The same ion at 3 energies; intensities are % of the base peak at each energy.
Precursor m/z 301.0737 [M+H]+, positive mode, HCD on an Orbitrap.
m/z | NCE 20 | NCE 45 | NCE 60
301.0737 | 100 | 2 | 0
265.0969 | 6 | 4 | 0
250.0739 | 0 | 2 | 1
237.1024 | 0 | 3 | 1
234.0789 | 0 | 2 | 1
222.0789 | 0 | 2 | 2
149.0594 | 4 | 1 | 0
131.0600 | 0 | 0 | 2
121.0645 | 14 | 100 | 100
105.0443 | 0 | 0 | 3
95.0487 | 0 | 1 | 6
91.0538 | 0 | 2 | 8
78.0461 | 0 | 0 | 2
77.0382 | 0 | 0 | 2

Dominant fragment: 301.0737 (C16H14ClN2O2+) at low energy, 121.0645 (C8H9O+) at high energy.
1. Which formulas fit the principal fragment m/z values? 121.0645 C8H9O+
2. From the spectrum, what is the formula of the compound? C16H13ClN2O2
3. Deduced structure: COc1ccc(C(=O)Cn2c(Cl)nc3ccccc32)cc1
